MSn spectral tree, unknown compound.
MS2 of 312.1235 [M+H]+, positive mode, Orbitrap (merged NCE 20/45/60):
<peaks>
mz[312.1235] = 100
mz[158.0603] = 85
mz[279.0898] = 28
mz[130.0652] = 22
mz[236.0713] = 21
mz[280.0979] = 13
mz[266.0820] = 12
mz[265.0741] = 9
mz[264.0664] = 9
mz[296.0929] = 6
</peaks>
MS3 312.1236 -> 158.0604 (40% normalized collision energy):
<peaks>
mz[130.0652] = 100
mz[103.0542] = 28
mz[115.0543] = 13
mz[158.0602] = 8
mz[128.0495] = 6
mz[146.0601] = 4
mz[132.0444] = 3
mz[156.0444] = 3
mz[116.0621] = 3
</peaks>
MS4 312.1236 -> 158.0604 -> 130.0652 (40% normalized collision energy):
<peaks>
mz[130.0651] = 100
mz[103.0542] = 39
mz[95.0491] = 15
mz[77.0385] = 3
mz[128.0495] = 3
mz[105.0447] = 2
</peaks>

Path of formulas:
C18H18NO4+ -(C8H10O3)-> C10H8NO+ -(CO)-> C9H8N+
- So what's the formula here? C18H17NO4
- Name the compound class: Organoheterocyclic compounds > Indoles and derivatives > Indolines
- Canonical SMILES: O=C1Nc2ccccc2C1=Cc1c(OC)cc(OC)cc1OC
